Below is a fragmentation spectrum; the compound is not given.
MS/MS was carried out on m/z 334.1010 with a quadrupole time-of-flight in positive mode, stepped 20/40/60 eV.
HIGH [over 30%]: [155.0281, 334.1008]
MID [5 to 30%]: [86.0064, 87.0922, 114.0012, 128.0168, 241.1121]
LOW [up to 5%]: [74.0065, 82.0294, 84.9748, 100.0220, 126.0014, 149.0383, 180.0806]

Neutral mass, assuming [M+H]+: 334.1010 - 1.0073 = 333.0937 Da.
Accurate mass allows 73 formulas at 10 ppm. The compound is C11H19N5O3S2 (+2.4 ppm, 5 rings plus double bonds).
Peak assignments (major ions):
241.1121 C10H17N4OS+, loss of CH3NO2S
155.0281 C6H7N2OS+, loss of C5H13N3O2S
128.0168 C5H6NOS+, loss of C6H14N4O2S
114.0012 C4H4NOS+, loss of C7H16N4O2S
87.0922 C4H11N2+, loss of C7H9N3O3S2
86.0064 C3H4NS+, loss of C8H16N4O3S
82.0294 C4H4NO+, loss of C7H16N4O2S2
The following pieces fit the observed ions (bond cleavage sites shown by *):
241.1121 *N1CCN(C(=O)c2c(C)nsc2NC)CC1
155.0281 *C(=O)c1c(C)nsc1NC
128.0168 *C(=O)c1c(C)nsc1*
87.0922 *N1CCN(*)CC1
Answer: N-methyl-4-[3-methyl-5-(methylamino)-1,2-thiazole-4-carbonyl]piperazine-1-sulfonamide; C11H19N5O3S2; CNc1snc(C)c1C(=O)N1CCN(S(=O)(=O)NC)CC1
